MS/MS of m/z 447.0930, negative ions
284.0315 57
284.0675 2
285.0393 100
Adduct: [M-H]-
Neutral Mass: 448.1006
Formula: C21H20O11
Fragments: 285.0393 C15H9O6-, 284.0315 C15H8O6-
Class: Flavonoid glycosides
Groups: phenol; alcohol; glycoside; benzene ring
Smiles: c1(=O)cc(-c2ccc(O)c(O)c2)oc2cc(OC3OC(CO)C(O)C(O)C3O)cc(O)c12
Name: Cynaroside
Reported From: Cynara cardunculus, Olea europaea, Daucus carota, Sedum sarmentosum and 390 more
Instrument: Orbitrap ID-X
Collision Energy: 45% (normalized)
